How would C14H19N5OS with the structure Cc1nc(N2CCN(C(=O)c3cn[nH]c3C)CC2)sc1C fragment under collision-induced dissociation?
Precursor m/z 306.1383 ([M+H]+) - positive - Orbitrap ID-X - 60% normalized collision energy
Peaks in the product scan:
Faint, ≤ 5 %: 53.039 [C4H5+],82.029 [C4H4NO+],87.026,129.048 [C5H9N2S+]
Moderate, 5–30 %: 70.065 [C4H8N+],155.064 [C7H11N2S+],198.106 [C9H16N3S+]
Intense, > 30 %: 109.040 [C5H5N2O+]
